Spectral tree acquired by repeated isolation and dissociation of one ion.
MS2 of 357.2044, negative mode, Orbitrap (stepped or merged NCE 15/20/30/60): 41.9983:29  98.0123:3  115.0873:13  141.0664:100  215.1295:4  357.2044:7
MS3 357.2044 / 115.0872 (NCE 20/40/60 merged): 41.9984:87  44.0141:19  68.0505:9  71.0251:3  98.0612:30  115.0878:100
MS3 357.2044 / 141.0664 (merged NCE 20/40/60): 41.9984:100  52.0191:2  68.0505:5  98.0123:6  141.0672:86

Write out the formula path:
C18H25N6O2-, minus C13H14N4O gives C5H11N2O-
C18H25N6O2-, minus C12H16N4 gives C6H9N2O2-
Q: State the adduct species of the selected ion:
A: [M-H]-
Q: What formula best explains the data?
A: C18H26N6O2
Q: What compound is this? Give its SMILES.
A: CCCc1c(NC(=O)NC(CCC)C(N)=O)cnn1-c1cc(C)ccn1
